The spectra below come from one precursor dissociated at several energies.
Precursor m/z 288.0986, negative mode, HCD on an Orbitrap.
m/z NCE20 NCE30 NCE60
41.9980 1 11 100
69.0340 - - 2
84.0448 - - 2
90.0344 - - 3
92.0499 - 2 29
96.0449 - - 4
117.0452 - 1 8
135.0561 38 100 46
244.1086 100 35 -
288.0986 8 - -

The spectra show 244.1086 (C13H14N3O2-) as the strongest signal at low energy, with 41.9980 (CNO-) taking its place at high energy.
adduct	[M-H]-
formula	C14H15N3O4
smiles	Cc1nc(C(=O)NCc2c(C)noc2C)ccc1C(=O)O
